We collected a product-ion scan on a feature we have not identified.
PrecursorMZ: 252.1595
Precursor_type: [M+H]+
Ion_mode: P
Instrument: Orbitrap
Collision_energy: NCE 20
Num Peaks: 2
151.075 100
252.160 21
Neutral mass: 251.1521. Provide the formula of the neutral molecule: C14H21NO3. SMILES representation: Cc1oc(C(C)C)cc1C(=O)NCC1CCCO1.
